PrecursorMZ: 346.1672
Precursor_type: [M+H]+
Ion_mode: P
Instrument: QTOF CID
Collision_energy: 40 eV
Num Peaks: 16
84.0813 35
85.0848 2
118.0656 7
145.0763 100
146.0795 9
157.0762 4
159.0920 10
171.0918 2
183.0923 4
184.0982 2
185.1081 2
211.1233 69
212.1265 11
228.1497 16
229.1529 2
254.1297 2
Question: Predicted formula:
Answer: C20H19N5O
Question: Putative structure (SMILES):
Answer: N#Cc1c[nH]c(C(=O)N2CCCCC2c2nc(-c3ccccc3)c[nH]2)c1
